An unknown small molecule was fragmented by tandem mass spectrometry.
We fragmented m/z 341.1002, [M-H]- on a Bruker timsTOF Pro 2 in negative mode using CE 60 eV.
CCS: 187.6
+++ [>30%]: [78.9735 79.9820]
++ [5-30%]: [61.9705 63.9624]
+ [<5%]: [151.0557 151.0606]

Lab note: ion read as [M-H]-, so M = 341.1002 + 1.0073 = 342.1075 Da.
Note: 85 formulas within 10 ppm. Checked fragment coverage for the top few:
C15H22N2O3S2 +0.9 ppm, 98%
C12H23FN2O4S2 -2.5 ppm, 98%
C10H17F3N6O2S -3.2 ppm, 100%
C9H23N6O2PS2 +3.9 ppm, 100%
C12H20F2N2O5S +4.0 ppm, 98%
Tie-break: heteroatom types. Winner C15H22N2O3S2 (+0.9 ppm, RDBE 6); runner-up C10H17F3N6O2S needs more element kinds.
Major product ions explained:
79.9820 H2NO2S-, loss of C15H19NOS
78.9735 HNO2S-, loss of C15H20NOS
63.9624 O2S-, loss of C15H21N2OS
61.9705 NOS-, loss of C15H21NO2S
Structural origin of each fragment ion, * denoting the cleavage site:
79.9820 *S(N)(=O)=O
78.9735 *S(N)(=O)=O
Taken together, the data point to CC1CCc2c(C(=O)N3CCC(S(N)(=O)=O)CC3)csc2C1 (C15H22N2O3S2).
